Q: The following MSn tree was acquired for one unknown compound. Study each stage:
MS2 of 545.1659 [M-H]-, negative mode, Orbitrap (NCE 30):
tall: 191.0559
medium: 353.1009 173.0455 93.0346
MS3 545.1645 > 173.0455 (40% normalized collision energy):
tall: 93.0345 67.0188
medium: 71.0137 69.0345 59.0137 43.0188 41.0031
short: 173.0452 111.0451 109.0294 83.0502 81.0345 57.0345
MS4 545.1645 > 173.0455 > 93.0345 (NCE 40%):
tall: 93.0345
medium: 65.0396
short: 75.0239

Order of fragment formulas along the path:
C27H29O12- -(C20H20O7)-> C7H9O5- -(CH4O4)-> C6H5O-
Formula: C27H30O12
Smiles: COc1cc(C2Oc3c(OC)cc(C=CC(=O)OC4CC(O)(C(=O)O)CC(O)C4O)cc3C2CO)ccc1O
